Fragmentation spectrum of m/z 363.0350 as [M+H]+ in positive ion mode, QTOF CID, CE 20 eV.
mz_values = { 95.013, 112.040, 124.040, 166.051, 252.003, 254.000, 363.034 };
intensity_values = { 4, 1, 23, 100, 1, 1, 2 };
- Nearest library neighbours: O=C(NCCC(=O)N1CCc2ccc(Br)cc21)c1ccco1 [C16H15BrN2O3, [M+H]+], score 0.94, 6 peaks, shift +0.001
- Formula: C16H15BrN2O3
- The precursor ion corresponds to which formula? C16H16BrN2O3+
- Structure, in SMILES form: O=C(NCCC(=O)N1CCc2cc(Br)ccc21)c1ccco1
